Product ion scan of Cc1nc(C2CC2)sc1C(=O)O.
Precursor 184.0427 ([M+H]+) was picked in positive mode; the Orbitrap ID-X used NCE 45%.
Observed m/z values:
140.053 (100, C7H10NS+), 73.010 (85), 112.021 (79, C5H6NS+), 44.979 (70), 184.043 (58, C8H10NO2S+), 68.049 (49), 70.995 (33), 156.011 (18, C6H6NO2S+), 85.010 (16), 72.002 (16), 100.021 (13, C4H6NS+), 138.037 (9, C7H8NS+), 79.054 (7), 62.018 (6), 41.038 (6, C3H5+), 57.070 (5), 83.013 (5), 107.073 (5), 113.029 (4, C5H7NS+), 97.010 (4)
